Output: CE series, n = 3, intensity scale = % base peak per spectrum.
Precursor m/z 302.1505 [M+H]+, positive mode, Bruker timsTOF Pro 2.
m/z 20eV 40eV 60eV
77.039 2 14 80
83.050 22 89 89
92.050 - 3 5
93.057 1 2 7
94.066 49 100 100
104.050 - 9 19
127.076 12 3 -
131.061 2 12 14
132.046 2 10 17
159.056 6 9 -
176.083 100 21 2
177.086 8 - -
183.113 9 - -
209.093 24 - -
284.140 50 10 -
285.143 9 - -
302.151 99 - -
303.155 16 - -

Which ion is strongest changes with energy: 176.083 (C9H10N3O+) at the low end, 94.066 (C6H8N+) at the high end.
FRAGMENTS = 284.140 C16H18N3O2+; 209.093 C10H13N2O3+; 176.083 C9H10N3O+; 132.046 C8H6NO+; 131.061 C8H7N2+; 104.050 C7H6N+; 94.066 C6H8N+; 83.050 C5H7O+
FORMULA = C16H19N3O3
SMILES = N(C(=O)Cc1noc(CC2CCOCC2)n1)c1ccccc1
